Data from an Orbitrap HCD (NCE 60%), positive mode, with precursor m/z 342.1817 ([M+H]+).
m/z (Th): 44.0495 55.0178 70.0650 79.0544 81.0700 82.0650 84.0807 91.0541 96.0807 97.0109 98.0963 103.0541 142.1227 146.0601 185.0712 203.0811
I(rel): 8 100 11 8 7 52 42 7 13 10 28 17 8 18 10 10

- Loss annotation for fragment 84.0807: C14H14N2O3
- Suggest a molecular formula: C19H23N3O3
- What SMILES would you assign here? CCOC1CCCN(C(=O)Cn2cnc(-c3ccccc3)cc2=O)C1
